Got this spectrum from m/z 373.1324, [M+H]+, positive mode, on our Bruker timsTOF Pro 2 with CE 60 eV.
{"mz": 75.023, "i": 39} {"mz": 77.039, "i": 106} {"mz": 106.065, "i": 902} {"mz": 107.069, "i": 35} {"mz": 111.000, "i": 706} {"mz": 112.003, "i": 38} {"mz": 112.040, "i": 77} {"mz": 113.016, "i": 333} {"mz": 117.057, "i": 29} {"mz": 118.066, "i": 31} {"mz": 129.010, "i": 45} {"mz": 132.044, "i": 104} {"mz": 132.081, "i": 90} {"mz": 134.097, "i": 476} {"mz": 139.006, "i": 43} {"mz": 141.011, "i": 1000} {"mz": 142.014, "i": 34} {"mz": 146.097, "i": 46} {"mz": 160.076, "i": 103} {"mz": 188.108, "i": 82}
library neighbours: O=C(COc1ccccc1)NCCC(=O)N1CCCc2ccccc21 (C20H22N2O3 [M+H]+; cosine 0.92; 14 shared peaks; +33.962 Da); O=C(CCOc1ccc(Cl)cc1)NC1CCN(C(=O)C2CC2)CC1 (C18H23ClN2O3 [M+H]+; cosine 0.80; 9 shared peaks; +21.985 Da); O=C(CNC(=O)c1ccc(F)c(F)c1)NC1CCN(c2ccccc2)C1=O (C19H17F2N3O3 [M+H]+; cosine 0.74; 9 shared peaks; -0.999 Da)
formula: C20H21ClN2O3
fragments: 160.076 C10H10NO+; 141.011 C7H6ClO+; 134.097 C9H12N+; 132.044 C8H6NO+; 113.016 C6H6Cl+; 111.000 C6H4Cl+; 106.065 C7H8N+; 77.039 C6H5+
smiles: O=C(COc1cccc(Cl)c1)NCCC(=O)N1CCCc2ccccc21
